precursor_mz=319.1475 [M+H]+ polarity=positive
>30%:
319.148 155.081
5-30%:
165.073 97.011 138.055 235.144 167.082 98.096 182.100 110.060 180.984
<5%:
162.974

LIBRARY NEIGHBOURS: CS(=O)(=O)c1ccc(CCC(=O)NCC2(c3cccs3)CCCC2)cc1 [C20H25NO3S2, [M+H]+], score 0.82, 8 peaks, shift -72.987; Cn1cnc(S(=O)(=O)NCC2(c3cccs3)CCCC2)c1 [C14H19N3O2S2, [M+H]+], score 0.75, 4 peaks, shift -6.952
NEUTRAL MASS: 318.1402
CANDIDATE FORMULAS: C17H22N2O2S (+0.1 ppm), C25H18 (-2.0 ppm), C12H23ClN6S (+2.8 ppm), C14H23FN2O3S (-3.5 ppm), C19H23ClO2 (+4.9 ppm); 23 CHNOPSFCl formulas within 5 ppm
FORMULA: C17H22N2O2S
SMILES: Cc1noc(C)c1CC(=O)NCC1(c2cccs2)CCCC1
INSTRUMENT: Orbitrap ID-X
COLLISION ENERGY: NCE 20
